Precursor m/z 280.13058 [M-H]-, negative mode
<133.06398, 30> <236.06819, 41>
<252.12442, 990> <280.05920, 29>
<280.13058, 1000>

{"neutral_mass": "281.1389", "candidate_formulas": "C11H21F2N3OS (+1.8 ppm), C10H20FN3O5 (-3.0 ppm), C14H15N7 (-3.7 ppm); 8 CHNOPSFCl formulas within 5 ppm", "formula": "C14H15N7", "precursor_ion": "C14H14N7-", "fragments": "252.12442 C14H14N5-; 133.06398 C7H7N3-", "neutral_losses": "N2 (nitrogen) to 252.12442", "class": "Phenylhydrazines", "groups": "aniline nitrogen; benzene ring", "smiles": "N=C(N)c1ccc(N=NNc2ccc(C(=N)N)cc2)cc1", "name": "Diminazene", "instrument": "Orbitrap ID-X", "collision_energy": "20% (normalized)"}
